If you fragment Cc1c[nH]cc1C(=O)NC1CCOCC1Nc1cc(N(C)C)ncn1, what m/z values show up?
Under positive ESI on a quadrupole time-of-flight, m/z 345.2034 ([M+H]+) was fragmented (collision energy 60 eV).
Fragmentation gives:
dominant (>30%): m/z 108.0452
intermediate (5-30%): m/z 80.0503 95.0612 139.0991 151.0991 163.0990 165.1147 166.0988 176.1079 189.1145 191.1304 193.1096 203.1296 221.1407
minor (<5%): m/z 83.0502 238.1669
Collision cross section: 184.5
